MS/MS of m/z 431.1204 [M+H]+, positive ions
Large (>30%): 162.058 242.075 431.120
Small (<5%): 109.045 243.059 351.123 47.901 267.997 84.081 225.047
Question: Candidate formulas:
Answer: C16H18F3N6O3P (+0.3 ppm), C20H22N4O3S2 (-0.5 ppm), C12H19Cl2F3N10 (+1.8 ppm), C20H19FN4O4S (+4.7 ppm); 134 CHNOPSFCl formulas within 5 ppm
Question: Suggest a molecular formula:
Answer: C20H22N4O3S2
Question: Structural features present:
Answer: amide; sulfonamide; benzene ring; pyridine; piperidine; thiazole
Question: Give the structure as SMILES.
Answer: CS(=O)(=O)N1CCCCC1C(=O)N(Cc1ccccn1)c1nc2ccccc2s1
Question: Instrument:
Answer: Orbitrap ID-X
Question: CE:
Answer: NCE 20%
